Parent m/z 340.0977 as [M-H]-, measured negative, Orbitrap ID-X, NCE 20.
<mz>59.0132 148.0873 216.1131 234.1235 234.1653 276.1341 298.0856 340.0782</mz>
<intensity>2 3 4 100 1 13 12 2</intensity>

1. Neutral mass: 341.1045
2. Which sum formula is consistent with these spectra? C14H19N3O5S
3. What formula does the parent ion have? C14H18N3O5S-
4. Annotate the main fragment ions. 298.0856 C12H16N3O4S-; 276.1341 C14H18N3O3-
5. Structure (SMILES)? CC(=O)OC(C)(C)C(=O)Nc1ccc2c(c1)N(C)S(=O)(=O)N2C
